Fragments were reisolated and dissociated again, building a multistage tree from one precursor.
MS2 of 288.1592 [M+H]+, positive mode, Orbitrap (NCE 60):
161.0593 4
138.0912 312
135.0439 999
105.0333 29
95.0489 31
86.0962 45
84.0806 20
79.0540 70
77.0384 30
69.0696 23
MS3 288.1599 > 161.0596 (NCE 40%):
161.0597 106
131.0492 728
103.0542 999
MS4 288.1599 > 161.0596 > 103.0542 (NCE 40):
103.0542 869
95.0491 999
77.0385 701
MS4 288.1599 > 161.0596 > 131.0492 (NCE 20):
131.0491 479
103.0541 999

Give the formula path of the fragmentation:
C17H22NO3+ -(C7H13NO)-> C10H9O2+ -(C2H2O2)-> C8H7+
C17H22NO3+ -(C7H13NO)-> C10H9O2+ -(CH2O)-> C9H7O+
1. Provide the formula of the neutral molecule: C17H21NO3
2. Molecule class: Organoheterocyclic compounds > Benzodioxoles
3. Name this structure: Piperanine
4. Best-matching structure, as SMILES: O=C(C=CCCc1ccc2c(c1)OCO2)N1CCCCC1
